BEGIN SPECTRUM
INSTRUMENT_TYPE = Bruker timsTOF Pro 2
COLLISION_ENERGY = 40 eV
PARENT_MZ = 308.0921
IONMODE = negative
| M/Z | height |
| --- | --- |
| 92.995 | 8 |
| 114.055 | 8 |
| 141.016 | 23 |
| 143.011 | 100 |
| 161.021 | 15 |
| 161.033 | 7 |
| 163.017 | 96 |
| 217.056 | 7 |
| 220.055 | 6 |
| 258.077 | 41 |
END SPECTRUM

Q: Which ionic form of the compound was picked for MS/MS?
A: [M-H]-
Q: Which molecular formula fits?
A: C13H15F4NO3
Q: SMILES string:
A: CCC(CO)(CO)NC(=O)c1cc(C(F)(F)F)ccc1F
